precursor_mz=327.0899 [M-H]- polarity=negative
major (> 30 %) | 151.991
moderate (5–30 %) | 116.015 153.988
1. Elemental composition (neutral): C18H17ClN2O2
2. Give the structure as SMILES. Cc1cc(C)c(NC(=O)COc2ccc(C#N)cc2Cl)c(C)c1
3. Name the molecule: 2-(2-chloro-4-cyanophenoxy)-N-(2,4,6-trimethylphenyl)acetamide
4. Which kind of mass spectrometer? Bruker timsTOF Pro 2
5. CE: 40 eV
6. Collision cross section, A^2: 180.6
